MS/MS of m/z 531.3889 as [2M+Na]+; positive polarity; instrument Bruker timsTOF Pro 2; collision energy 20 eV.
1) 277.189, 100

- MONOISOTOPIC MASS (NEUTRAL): 254.1994
- State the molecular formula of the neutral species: C14H26N2O2
- Can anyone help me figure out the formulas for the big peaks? 277.189 C14H26N2NaO2+
